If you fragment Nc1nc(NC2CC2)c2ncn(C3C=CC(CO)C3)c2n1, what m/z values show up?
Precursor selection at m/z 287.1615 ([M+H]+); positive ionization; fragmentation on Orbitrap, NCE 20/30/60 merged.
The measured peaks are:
191.104 / 100% C8H11N6+, 287.161 / 39% C14H19N6O+, 150.064 / 20% C5H6N6+, 79.054 / 17% C6H7+,
134.046 / 12% C5H4N5+, 174.077 / 11% C8H8N5+, 58.065 / 6% C3H8N+, 109.050 / 5%
